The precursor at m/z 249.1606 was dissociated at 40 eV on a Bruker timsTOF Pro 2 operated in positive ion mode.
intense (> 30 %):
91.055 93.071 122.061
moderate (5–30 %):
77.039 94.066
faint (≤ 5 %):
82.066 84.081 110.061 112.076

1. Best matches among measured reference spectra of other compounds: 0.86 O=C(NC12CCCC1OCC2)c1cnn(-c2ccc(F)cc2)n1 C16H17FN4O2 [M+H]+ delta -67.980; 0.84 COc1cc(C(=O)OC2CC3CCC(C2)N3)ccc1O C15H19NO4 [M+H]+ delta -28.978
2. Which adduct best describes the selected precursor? [M+H]+
3. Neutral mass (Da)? 248.1525
4. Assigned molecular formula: C14H20N2O2
5. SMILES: Cc1ccc(C(=O)N2C3CCC2CC(O)C3)n1C
